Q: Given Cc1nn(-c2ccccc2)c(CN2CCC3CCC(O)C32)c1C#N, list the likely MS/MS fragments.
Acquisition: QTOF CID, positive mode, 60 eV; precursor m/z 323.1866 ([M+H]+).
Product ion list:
77.0391 : 15 "C6H5+"
82.0657 : 4 "C5H8N+"
101.0389 : 30
115.0545 : 9
127.0421 : 4
128.0497 : 100
142.0654 : 8 "C10H8N+"
154.0529 : 14 "C10H6N2+"
155.0605 : 63 "C10H7N2+"
169.0763 : 9 "C11H9N2+"
180.0576 : 4 "C11H6N3+"
181.0638 : 12
194.0715 : 5 "C12H8N3+"
195.0790 : 4
196.0869 : 7 "C12H10N3+"
